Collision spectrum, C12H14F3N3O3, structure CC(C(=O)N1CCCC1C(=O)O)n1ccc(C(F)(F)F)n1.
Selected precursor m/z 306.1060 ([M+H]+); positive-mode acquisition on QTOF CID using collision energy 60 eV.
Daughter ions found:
[70.0660:18][C4H8N+] [95.0298:6] [96.0253:5] [96.0816:4][C6H10N+] [117.0265:54] [123.0359:15] [143.0421:100][C6H5F2N2+] [163.0484:10][C6H6F3N2+]
CCS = 162.5
